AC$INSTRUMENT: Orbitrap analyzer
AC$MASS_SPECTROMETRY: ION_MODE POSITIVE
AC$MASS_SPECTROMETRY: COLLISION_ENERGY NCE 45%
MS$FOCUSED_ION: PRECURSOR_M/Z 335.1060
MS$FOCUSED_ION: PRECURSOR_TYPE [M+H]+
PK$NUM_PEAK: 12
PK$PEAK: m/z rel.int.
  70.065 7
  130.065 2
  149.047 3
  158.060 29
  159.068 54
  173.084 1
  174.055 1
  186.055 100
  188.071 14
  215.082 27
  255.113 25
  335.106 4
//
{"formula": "C16H18N2O4S", "smiles": "Cc1nc(-c2ccco2)ccc1C(=O)N1CCC(S(C)(=O)=O)C1"}
